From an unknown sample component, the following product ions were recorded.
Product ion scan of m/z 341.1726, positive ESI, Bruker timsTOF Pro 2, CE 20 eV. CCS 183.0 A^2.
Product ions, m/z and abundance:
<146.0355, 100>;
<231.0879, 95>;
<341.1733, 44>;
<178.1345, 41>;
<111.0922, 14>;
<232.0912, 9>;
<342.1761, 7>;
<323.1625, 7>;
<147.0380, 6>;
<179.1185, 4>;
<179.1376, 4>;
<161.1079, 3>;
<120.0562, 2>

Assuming [M+H]+, what neutral mass results? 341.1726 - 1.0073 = 340.1653 Da.
Within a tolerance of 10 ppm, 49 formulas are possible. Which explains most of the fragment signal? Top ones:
C17H20N6O2 +1.6 ppm, 91%
C14H21FN6O3 -1.7 ppm, 56%
C15H25N4O3P -3.2 ppm, 56%
C14H24N6O2S -8.3 ppm, 59%
The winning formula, C17H20N6O2, shows a +1.6 ppm deviation and RDBE 11.
Subformula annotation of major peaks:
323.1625 C17H19N6O+, loss of water (H2O)
231.0879 C11H11N4O2+, loss of C6H10N2
179.1185 C10H15N2O+, loss of C7H6N4O
178.1345 C10H16N3+, loss of C7H5N3O2
161.1079 C10H13N2+, loss of C7H8N4O2
146.0355 C7H4N3O+, loss of C10H17N3O
111.0922 C6H11N2+, loss of C11H10N4O2
Everything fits Cc1nn(C)c(C)c1C1OCCC1NC(=O)c1cnn2ncccc12, a C17H20N6O2 molecule.
